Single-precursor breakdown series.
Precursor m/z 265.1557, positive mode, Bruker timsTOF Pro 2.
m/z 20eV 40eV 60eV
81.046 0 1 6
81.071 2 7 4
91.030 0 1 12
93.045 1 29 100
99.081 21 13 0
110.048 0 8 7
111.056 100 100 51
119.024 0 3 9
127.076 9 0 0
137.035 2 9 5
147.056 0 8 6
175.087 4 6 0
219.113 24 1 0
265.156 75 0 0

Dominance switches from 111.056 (C5H7N2O+) to 93.045 (C5H5N2+) across the collision energy range.
{"adduct": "[M+H]+", "fragments": "219.113 C12H15N2O2+; 111.056 C5H7N2O+; 99.081 C6H11O+; 93.045 C5H5N2+; 91.030 C5H3N2+", "formula": "C14H20N2O3", "smiles": "CCOc1ncccc1NC(=O)C1CCCOC1C"}
